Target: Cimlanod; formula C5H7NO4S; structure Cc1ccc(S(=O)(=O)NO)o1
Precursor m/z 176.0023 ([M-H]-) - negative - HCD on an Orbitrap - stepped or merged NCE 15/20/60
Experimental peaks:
```text
63.9620 : 100% O2S-
144.9962 : 57% C5H5O3S-
176.0020 : 34% C5H6NO4S-
81.0342 : 18% C5H5O-
41.0029 : 6%
41.9981 : 3%
79.9569 : 3% O3S-
```
